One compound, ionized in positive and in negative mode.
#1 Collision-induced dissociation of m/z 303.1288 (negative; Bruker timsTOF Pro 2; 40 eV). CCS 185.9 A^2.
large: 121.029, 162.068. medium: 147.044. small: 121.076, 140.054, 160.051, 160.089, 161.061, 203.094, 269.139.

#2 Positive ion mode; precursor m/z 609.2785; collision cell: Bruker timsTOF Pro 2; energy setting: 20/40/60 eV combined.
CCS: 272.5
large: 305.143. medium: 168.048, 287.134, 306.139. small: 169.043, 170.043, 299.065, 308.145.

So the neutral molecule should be 304.1361 from 303.1288 as [M-H]-, 304.1356 from 609.2785 as [2M+H]+.
Elemental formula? C15H20N4OS
Main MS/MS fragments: from the [M-H]- precursor, 162.068 C8H8N3O-, 147.044 C7H5N3O-, 140.054 C7H10NS-, 121.029 C5H3N3O-
Enter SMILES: CC(C)Cc1nc(C(=O)Nc2cc(C3CC3C)n[nH]2)cs1
